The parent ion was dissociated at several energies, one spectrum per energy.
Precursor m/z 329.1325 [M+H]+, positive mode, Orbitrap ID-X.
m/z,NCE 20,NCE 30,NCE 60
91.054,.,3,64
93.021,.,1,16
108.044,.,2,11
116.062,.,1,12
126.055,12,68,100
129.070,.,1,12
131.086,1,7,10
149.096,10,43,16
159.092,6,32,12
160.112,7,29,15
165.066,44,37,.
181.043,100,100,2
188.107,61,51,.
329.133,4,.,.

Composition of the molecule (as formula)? C18H20N2O2S. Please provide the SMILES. COc1cccc(N(C)C(=S)Oc2ccc3c(c2)CCCC3)n1. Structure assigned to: Liranaftate.
